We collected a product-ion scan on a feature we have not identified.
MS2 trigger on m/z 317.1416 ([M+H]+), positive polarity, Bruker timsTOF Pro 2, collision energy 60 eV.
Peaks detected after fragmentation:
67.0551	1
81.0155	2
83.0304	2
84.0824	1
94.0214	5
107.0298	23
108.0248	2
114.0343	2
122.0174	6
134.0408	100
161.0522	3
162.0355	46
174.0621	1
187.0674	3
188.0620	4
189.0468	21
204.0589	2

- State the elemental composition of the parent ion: C16H18FN4O2+
- What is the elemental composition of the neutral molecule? C16H17FN4O2
- Output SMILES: CC1NC(=O)CCC1NC(=O)c1cc(F)ccc1-n1ccnc1
